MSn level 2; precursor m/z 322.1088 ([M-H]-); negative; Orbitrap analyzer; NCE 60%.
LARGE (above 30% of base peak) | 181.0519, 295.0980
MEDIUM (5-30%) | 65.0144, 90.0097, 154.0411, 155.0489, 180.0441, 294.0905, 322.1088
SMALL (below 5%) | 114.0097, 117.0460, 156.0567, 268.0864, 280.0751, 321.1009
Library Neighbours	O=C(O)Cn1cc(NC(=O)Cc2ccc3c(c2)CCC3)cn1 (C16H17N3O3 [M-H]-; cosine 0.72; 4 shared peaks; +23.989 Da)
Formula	C20H13N5
Fragments	295.0980 C19H11N4-, 294.0905 C19H10N4-
Rdbe	17
Name	iFSP1
Smiles	Cc1ccc(-c2c(C#N)c(N)n3c(nc4ccccc43)c2C#N)cc1
